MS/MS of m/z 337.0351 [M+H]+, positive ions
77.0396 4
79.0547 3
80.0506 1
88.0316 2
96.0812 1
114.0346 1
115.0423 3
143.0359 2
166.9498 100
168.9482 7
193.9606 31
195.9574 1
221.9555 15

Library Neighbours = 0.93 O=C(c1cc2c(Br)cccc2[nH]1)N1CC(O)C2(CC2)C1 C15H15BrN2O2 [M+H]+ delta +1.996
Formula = C15H14BrFN2O
Fragments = 221.9555 C9H5BrNO+
Smiles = O=C(c1cc2ccc(Br)cc2[nH]1)N1CC(F)(C2CC2)C1
Instrument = Bruker timsTOF Pro 2
Collision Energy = 60 eV
Ccs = 253.1
